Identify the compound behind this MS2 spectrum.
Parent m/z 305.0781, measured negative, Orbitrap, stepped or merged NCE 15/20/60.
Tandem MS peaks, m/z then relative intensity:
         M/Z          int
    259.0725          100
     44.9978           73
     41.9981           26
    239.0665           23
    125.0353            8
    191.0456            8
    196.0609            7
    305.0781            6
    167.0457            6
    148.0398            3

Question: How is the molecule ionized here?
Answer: [M+HCOO]-
Question: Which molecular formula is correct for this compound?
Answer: C10H13FN2O5
Question: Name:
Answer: Clevudine
Question: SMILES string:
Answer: Cc1cn(C2OC(CO)C(O)C2F)c(=O)[nH]c1=O
